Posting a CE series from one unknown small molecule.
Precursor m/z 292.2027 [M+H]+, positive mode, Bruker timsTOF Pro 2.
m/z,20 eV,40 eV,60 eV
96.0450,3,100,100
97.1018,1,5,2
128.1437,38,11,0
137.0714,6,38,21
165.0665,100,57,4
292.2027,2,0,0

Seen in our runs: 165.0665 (C8H9N2O2+) tops the low-energy scan, 96.0450 (C5H6NO+) tops the high-energy scan.
FORMULA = C16H25N3O2
NAME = N-(cyclohexylmethyl)-2-(2,4-dimethyl-6-oxo-1,6-dihydropyrimidin-5-yl)-N-methylacetamide
SMILES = Cc1nc(C)c(CC(=O)N(C)CC2CCCCC2)c(=O)[nH]1
